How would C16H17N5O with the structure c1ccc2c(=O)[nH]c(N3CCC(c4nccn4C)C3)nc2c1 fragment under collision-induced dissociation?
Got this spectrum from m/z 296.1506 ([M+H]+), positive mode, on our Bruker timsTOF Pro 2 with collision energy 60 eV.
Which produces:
large, over 30%: 145.0403 / 135.0925 / 123.0924 / 120.0691. medium, 5 to 30%: 119.0613 / 117.0458 / 109.0768 / 90.0346.
CCS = 166.5
